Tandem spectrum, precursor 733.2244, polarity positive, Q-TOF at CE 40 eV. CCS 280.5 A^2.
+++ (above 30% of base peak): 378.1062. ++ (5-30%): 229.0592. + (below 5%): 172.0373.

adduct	[2M+Na]+
neutral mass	355.1168
formula	C18H17N3O5
fragments	378.1062 C18H17N3NaO5+; 172.0373 C8H7NNaO2+
smiles	COc1ccc(OCC(=O)Nc2nonc2-c2ccc(OC)cc2)cc1
